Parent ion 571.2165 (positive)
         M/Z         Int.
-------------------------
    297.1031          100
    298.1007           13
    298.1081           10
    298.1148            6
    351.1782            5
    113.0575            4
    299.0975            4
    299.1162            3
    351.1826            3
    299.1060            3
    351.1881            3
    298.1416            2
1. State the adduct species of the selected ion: [2M+Na]+
2. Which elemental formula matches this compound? C15H18N2OS
3. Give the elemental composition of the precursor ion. C30H36N4NaO2S2+
4. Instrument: Bruker timsTOF Pro 2
5. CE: 20/40 eV combined
6. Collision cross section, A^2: 244.8
